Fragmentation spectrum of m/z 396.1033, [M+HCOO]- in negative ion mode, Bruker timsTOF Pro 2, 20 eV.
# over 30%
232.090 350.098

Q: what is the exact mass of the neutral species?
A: 351.1053
Q: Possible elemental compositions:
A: C16H18FN3O3S (-0.6 ppm), C24H14FNO (-2.4 ppm), C16H16ClF2N5 (-3.2 ppm); 92 CHNOPSFCl formulas within 10 ppm
Q: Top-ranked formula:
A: C16H18FN3O3S
Q: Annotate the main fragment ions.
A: 350.098 C16H17FN3O3S-, 232.090 C12H11FN3O-
Q: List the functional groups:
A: amide, sulfone, benzene ring, pyrazole, aryl fluoride
Q: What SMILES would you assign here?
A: Cc1c(C(=O)NCc2ccc(F)cc2)cnn1C1CCS(=O)(=O)C1
